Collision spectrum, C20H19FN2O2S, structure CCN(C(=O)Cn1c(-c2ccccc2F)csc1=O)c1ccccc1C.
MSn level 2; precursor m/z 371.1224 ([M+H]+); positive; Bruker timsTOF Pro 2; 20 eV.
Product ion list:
|mz|Abund|Annotation|
|:-:|:-:|:-:|
|134.097|4|C9H12N+|
|148.113|9||
|161.084|3|C10H11NO+|
|176.108|100||
|236.018|4|C11H7FNO2S+|
|371.123|9|C20H20FN2O2S+|
CCS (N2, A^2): 186.3
